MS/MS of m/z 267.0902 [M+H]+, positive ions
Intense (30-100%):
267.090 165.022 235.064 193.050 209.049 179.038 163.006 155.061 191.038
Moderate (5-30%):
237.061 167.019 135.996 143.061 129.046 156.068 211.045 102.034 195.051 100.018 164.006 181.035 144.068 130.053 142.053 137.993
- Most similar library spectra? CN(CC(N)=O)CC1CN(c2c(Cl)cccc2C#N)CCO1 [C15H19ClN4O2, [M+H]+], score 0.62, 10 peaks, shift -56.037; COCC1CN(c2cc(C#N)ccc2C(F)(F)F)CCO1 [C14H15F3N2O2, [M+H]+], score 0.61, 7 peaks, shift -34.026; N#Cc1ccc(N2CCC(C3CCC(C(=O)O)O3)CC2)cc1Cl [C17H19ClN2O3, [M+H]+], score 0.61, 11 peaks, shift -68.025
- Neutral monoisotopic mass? 266.0822
- What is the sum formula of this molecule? C13H15ClN2O2
- Deduce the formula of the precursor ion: C13H16ClN2O2+
- Write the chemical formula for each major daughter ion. 235.064 C12H12ClN2O+; 209.049 C10H10ClN2O+; 165.022 C8H6ClN2+
- Predicted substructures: methoxy; aniline nitrogen; nitrile; benzene ring; morpholine; aryl chloride
- SMILES: C(#N)c1ccc(N2CCOC(COC)C2)cc1Cl
- Instrument: Bruker timsTOF Pro 2
- CE: 20/40/60 eV combined
- CCS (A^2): 160.7
